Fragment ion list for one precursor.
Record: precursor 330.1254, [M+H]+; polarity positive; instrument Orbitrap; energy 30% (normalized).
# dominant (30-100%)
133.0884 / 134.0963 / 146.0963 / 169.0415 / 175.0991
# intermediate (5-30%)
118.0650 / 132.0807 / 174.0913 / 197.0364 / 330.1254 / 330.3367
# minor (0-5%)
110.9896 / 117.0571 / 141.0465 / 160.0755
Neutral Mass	329.1183
Formula	C19H20ClNO2
Smiles	c1c(OCC(=O)N2c3ccccc3CC2C)cc(C)c(Cl)c1C
